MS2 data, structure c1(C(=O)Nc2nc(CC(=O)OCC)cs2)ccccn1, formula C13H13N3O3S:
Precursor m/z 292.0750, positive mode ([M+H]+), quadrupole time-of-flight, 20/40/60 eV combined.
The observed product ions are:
78.034 (100.0)
218.039 (83.9)
292.076 (46.5)
106.029 (32.7)
246.034 (5.3)
264.044 (2.8)
